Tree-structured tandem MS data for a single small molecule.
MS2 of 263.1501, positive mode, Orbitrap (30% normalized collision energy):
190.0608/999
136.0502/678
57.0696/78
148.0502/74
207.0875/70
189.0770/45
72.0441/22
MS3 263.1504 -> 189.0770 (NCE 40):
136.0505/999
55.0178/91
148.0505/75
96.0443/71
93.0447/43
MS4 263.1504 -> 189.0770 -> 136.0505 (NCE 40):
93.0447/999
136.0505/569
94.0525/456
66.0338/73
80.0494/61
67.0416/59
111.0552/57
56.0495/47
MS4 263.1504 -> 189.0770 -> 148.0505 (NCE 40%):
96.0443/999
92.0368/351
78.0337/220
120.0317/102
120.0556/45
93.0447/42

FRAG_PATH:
C13H19N4O2+ -(C4H10O)-> C9H9N4O+ -(C3H3N)-> C6H6N3O+
C13H19N4O2+ -(C4H10O)-> C9H9N4O+ -(C2H3N)-> C7H6N3O+
Q: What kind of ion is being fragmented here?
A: [M+H]+
Q: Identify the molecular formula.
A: C13H18N4O2
Q: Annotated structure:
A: CC(C)(C)NC(=O)CCn1nc2ccccn2c1=O
